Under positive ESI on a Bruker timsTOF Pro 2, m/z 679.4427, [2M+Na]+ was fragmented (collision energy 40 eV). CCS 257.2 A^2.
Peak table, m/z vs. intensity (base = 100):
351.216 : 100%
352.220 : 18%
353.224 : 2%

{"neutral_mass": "328.2263", "formula": "C19H28N4O", "fragments": "351.216 C19H28N4NaO+"}
